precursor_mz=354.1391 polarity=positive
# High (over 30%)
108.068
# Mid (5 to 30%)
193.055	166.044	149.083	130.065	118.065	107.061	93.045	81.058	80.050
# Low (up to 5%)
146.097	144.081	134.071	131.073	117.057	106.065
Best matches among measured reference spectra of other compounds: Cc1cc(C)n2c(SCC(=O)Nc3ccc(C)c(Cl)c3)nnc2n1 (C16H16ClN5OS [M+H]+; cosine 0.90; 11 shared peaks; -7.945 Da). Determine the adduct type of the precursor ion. [M+H]+. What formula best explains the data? C18H19N5OS. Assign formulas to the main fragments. 193.055 C8H9N4S+; 149.083 C7H9N4+; 130.065 C9H8N+; 81.058 C5H7N+; 80.050 C5H6N+. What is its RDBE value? 12. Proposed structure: Cc1cc(C)n2c(SCC(=O)N3c4ccccc4CC3C)nnc2n1. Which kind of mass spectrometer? Bruker timsTOF Pro 2. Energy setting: 60 eV. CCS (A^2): 185.6.
